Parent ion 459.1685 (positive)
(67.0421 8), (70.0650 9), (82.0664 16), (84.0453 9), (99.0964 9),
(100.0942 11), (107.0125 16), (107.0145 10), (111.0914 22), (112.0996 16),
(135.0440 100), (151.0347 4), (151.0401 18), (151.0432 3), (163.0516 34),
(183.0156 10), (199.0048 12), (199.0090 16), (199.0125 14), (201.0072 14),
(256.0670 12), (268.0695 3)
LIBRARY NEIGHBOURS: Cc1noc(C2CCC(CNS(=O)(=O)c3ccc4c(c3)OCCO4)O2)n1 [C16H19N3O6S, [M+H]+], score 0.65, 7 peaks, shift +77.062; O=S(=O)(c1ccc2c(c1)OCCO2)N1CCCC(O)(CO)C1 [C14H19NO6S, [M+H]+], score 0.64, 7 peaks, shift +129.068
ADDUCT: [M+Na]+
CANDIDATE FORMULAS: C20H28N4O5S (+2.8 ppm), C13H28F4N8S2 (-5.0 ppm), C22H29ClN2O5 (+6.4 ppm), C21H31ClF2O5 (-8.1 ppm); 186 CHNOPSFCl formulas within 10 ppm
FORMULA: C20H28N4O5S
GROUPS: tertiary amine, sulfonamide, benzene ring
SMILES: CC(C)(C)c1nc(CN2CCCN(S(=O)(=O)c3ccc4c(c3)OCCO4)CC2)no1
INSTRUMENT: Bruker timsTOF Pro 2
COLLISION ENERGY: 60 eV
CCS: 211.4
